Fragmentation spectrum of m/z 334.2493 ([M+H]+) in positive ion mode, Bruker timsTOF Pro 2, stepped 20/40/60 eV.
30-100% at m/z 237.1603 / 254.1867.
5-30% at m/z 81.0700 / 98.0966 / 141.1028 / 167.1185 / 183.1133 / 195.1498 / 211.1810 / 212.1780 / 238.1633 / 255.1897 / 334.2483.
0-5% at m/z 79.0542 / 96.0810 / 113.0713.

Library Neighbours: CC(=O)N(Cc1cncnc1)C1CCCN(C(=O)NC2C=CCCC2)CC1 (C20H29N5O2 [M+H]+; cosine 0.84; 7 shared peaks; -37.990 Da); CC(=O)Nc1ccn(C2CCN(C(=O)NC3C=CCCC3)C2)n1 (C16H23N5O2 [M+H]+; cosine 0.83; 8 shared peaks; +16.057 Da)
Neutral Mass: 333.2416
Candidate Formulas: C19H31N3O2 (+1.2 ppm), C16H32FN3O3 (-2.2 ppm), C14H32ClN7 (+3.8 ppm), C14H29F2N7 (-9.7 ppm); 11 CHNOPSFCl formulas within 10 ppm
Formula: C19H31N3O2
Rdbe: 6
Smiles: CC(=O)N(C1CCC1)C1CCCN(C(=O)NC2C=CCCC2)CC1
Name: 4-(N-cyclobutylacetamido)-N-(cyclohex-2-en-1-yl)azepane-1-carboxamide
